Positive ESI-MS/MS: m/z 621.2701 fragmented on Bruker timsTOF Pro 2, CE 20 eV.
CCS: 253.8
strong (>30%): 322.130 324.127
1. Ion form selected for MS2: [2M+Na]+
2. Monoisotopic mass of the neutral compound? 299.1401
3. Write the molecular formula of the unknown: C14H22ClN3O2
